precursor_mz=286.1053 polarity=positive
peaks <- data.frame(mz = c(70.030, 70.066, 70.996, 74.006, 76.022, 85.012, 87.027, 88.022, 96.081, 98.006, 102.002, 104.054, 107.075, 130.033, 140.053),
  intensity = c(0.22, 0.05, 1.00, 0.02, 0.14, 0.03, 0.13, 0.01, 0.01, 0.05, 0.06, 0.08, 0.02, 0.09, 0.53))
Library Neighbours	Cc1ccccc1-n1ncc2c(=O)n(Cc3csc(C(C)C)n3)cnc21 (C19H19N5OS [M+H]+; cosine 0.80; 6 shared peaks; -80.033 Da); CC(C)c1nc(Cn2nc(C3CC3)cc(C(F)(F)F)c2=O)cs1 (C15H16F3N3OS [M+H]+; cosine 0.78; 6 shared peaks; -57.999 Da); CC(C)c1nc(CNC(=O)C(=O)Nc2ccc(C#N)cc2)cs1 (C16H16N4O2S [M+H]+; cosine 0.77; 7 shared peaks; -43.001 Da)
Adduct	[M+H]+
Formula	C12H19N3OS2
Fragments	140.053 C7H10NS+, 130.033 C5H8NOS+, 104.054 C4H10NS+, 102.002 C3H4NOS+, 87.027 C4H7S+, 76.022 C2H6NS+, 70.996 C3H3S+, 70.030 C3H4NO+
Groups	urea, thioether, thiazole
Smiles	CC(C)c1nc(CNC(=O)N2CCSCC2)cs1
Instrument	Bruker timsTOF Pro 2
Collision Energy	60 eV
Ccs	167.2
